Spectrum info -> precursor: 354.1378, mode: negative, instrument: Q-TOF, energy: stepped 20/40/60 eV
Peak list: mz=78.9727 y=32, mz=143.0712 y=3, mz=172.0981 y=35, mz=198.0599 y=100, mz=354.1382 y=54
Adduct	[M-H]-
Formula	C17H25NO5S
Smiles	CCc1ccc(CS(=O)(=O)NCC(C(=O)O)C2CCOCC2)cc1
